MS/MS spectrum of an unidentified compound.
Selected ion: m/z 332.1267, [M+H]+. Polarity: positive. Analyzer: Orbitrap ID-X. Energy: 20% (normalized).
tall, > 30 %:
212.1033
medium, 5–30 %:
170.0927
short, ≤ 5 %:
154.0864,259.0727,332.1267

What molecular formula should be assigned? C13H21N3O5S
Which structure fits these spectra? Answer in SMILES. CC(C)(C)S(=O)(=O)CC(=O)N1CCCC(c2n[nH]c(=O)o2)C1
